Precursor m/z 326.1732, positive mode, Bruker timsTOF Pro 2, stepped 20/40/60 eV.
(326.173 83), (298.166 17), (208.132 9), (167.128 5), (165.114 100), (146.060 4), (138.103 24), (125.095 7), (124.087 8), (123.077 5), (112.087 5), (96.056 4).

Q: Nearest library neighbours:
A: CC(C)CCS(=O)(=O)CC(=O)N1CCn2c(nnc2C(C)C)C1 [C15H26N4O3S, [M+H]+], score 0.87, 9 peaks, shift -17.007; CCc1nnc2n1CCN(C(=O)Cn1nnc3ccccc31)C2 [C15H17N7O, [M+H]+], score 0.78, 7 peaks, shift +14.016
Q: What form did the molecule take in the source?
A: [M+H]+
Q: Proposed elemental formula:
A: C16H19N7O
Q: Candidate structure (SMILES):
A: CC(C)c1nnc2n1CCN(C(=O)Cn1nnc3ccccc31)C2
Q: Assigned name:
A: 2-(1H-1,2,3-benzotriazol-1-yl)-1-[3-(propan-2-yl)-5H,6H,7H,8H-[1,2,4]triazolo[4,3-a]pyrazin-7-yl]ethan-1-one
